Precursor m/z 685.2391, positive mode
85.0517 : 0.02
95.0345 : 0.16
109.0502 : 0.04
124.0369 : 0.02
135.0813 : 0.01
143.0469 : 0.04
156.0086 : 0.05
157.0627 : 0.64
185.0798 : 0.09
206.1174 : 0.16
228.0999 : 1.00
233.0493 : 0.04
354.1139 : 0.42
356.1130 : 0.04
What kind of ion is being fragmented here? [2M+Na]+
What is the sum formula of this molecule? C18H21NO3S
Which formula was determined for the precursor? C36H42N2NaO6S2+
RDBE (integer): 9
functional_groups: amide; benzene ring
Canonical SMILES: Cc1ccc(C)c(OCC(=O)NCCS(=O)c2ccccc2)c1
Which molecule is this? N-[2-(benzenesulfinyl)ethyl]-2-(2,5-dimethylphenoxy)acetamide
MS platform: Bruker timsTOF Pro 2
Energy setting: 60 eV
CCS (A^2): 267.6
